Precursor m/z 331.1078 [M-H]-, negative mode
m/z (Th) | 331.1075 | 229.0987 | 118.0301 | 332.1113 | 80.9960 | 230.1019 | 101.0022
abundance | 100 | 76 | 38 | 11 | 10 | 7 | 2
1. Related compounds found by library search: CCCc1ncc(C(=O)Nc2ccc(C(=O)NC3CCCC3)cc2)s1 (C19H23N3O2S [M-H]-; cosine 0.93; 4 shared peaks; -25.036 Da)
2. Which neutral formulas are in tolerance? C15H16F4N2O2 (+0.9 ppm), C10H14F2N8O3 (-1.9 ppm), C21H14F2N2 (+7.7 ppm), C14H22FN2O2PS (+8.2 ppm); 73 CHNOPSFCl formulas within 10 ppm
3. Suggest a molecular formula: C15H16F4N2O2
4. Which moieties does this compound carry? amide, benzene ring, trifluoromethyl
5. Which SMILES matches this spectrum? O=C(NC1CCCC1)c1ccc(NC(=O)C(F)C(F)(F)F)cc1
6. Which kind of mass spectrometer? Bruker timsTOF Pro 2
7. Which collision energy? stepped 20/40/60 eV
8. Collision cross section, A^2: 180.4
